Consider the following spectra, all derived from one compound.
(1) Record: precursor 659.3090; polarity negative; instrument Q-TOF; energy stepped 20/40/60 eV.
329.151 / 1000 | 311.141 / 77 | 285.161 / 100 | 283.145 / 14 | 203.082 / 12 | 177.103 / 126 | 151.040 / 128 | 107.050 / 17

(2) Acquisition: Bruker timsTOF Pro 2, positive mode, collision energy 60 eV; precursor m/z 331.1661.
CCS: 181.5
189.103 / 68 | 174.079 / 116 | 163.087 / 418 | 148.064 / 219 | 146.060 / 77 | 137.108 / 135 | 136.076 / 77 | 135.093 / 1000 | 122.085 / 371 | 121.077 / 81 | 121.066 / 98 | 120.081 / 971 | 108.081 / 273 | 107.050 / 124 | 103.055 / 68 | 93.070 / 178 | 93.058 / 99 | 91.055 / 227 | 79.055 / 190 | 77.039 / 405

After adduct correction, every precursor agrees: 330.1581 from 659.3090 as [2M-H]-; 330.1588 from 331.1661 as [M+H]+.
{"formula": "C18H22N2O4", "fragments": "from the [M+H]+ precursor, 163.087 C9H11N2O+; 135.093 C8H11N2+; 120.081 C8H10N+; 108.081 C7H10N+; 77.039 C6H5+", "smiles": "CC(=O)Nc1c(C)ccc(NC(=O)C2CC=CCC2C(=O)O)c1C", "name": "6-[(3-acetamido-2,4-dimethylphenyl)carbamoyl]cyclohex-3-ene-1-carboxylic acid"}
